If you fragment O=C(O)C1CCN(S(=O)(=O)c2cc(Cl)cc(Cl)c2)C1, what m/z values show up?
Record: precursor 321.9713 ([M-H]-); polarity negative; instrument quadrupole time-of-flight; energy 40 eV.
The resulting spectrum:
<peaks>
208.923:1.00
144.962:0.41
223.934:0.40
159.972:0.17
277.980:0.14
214.021:0.04
</peaks>
